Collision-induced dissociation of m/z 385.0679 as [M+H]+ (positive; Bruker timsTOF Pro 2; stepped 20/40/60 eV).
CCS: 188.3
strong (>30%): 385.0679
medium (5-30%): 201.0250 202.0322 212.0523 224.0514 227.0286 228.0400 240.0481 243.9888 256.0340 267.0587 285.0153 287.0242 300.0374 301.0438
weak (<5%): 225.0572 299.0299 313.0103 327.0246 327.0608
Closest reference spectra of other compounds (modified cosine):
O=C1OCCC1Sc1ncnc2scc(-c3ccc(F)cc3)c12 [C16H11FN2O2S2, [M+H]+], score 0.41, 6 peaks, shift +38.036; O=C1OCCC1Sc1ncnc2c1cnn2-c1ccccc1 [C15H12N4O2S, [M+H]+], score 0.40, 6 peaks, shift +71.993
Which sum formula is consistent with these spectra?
C19H16N2O3S2
Write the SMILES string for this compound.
C=CCn1c(SC2CCOC2=O)nc2cc(-c3ccccc3)sc2c1=O
